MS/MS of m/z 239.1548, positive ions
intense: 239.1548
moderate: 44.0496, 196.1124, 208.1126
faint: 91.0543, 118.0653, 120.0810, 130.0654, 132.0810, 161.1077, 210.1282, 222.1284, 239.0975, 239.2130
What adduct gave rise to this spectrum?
[M+H]+
What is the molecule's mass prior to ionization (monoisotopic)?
238.1470
Which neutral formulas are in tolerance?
C16H18N2 (+2.2 ppm), C13H19FN2O (-2.6 ppm), C6H16F2N8 (+3.9 ppm), C8H22N4O2S (+4.9 ppm)
Which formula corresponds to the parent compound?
C16H18N2
Precursor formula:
C16H19N2+
Compound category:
Organoheterocyclic compounds > Tetrahydroisoquinolines > 4-phenyltetrahydroisoquinolines
Which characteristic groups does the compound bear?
tertiary amine; aniline nitrogen; benzene ring
Compound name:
Nomifensine
Connectivity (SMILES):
CN1Cc2c(N)cccc2C(c2ccccc2)C1
MS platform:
Orbitrap ID-X
Collision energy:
NCE 20
